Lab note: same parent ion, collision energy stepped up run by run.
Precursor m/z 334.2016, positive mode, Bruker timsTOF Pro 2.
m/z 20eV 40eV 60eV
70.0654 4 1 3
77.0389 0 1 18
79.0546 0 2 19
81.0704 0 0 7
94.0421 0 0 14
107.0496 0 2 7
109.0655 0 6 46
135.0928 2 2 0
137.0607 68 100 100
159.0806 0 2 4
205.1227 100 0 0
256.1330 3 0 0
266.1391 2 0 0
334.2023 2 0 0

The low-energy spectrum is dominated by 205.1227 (C13H17O2+), the high-energy spectrum by 137.0607 (C8H9O2+).
{"adduct": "[M+H]+", "fragments": "205.1227 C13H17O2+; 137.0607 C8H9O2+; 109.0655 C7H9O+; 94.0421 C6H6O+; 79.0546 C6H7+; 77.0389 C6H5+", "formula": "C19H27NO4", "name": "N-{[2-(cyclopentyloxy)-4-methoxyphenyl]methyl}-3-hydroxy-3-methylcyclobutane-1-carboxamide", "smiles": "COc1ccc(CNC(=O)C2CC(C)(O)C2)c(OC2CCCC2)c1"}
